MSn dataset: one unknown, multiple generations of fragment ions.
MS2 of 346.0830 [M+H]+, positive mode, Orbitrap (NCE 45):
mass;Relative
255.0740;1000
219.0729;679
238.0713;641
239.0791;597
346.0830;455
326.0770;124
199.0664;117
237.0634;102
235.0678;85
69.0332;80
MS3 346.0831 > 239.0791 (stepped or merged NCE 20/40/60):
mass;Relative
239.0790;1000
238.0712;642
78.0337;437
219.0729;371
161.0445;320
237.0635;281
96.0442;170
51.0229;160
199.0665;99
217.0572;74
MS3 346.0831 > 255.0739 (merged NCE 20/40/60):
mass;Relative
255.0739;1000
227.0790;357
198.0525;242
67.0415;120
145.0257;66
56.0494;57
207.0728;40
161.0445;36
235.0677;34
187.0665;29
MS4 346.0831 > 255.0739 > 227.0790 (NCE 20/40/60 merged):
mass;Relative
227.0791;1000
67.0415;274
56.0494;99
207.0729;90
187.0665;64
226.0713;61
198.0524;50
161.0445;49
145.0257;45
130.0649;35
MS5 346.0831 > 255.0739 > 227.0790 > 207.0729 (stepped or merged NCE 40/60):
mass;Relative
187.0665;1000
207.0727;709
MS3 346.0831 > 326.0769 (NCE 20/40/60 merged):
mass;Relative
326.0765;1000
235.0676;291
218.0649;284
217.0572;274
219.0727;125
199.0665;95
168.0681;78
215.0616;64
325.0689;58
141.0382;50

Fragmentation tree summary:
C14H15F3N3O2S+ -(C2H5NO2S)-> C12H10F3N2+
C14H15F3N3O2S+ -(FH)-> C14H14F2N3O2S+
{"formula": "C14H14F3N3O2S", "smiles": "CN(C)S(=O)(=O)c1ccc(Nc2cccc(C(F)(F)F)c2)nc1", "name": "N,N-dimethyl-6-[3-(trifluoromethyl)anilino]-3-pyridinesulfonamide"}
